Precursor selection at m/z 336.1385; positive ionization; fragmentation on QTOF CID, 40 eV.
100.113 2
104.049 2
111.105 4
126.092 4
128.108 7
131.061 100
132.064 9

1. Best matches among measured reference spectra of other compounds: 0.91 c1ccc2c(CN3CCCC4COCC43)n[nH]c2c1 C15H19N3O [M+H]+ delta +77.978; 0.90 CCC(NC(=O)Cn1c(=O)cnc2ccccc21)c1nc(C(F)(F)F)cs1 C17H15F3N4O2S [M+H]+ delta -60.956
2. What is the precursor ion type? [M+H]+
3. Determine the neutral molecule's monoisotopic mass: 335.1304
4. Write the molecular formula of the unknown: C16H21N3O3S
5. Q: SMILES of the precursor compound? CC1CCN(C(=O)CN(c2cccc(C#N)c2)S(C)(=O)=O)CC1
